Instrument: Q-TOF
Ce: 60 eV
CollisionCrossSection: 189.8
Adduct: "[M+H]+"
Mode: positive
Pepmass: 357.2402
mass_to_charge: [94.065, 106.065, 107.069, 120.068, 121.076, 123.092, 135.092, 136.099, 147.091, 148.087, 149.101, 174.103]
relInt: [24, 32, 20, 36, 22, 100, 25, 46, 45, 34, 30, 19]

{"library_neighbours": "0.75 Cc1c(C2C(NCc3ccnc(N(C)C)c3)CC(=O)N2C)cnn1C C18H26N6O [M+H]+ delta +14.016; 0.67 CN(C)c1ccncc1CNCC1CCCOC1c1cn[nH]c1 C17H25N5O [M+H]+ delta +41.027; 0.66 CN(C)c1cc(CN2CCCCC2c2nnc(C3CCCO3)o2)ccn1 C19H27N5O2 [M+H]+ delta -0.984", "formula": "C19H28N6O", "rdbe": "9", "smiles": "Cc1nn(C)c(C)c1C1C(NCc2ccnc(N(C)C)c2)CC(=O)N1C"}
